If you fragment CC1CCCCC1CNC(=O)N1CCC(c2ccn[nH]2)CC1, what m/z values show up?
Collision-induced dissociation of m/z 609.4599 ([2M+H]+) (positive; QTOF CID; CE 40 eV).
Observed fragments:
Weak: m/z 128.144 / 152.122
Strong: m/z 178.098 / 305.234
